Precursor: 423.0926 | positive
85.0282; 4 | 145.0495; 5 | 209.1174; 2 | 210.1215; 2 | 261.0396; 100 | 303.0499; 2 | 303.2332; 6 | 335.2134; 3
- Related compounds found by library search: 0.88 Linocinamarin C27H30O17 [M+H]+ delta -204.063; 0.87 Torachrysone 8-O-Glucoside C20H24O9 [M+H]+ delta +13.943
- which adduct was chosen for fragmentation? [M+H]+
- What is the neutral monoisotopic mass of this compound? 422.0849
- Possible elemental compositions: C14H15FN10OS2 (-0.6 ppm), C19H18O11 (+1.0 ppm), C13H20ClN6O6P (-4.1 ppm), C14H20Cl2N6O5 (-4.5 ppm); 144 CHNOPSFCl formulas within 5 ppm
- What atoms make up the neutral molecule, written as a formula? C19H18O11
- Superclass/class: Benzopyrans / 1-benzopyrans
- Functional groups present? phenol, alcohol, glycoside, benzene ring
- Elucidated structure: c12c(O)cc(OC3OC(CO)C(O)C(O)C3O)cc1oc1c(O)ccc(O)c1c2=O
- Instrument: Orbitrap ID-X
- Collision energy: NCE 15%
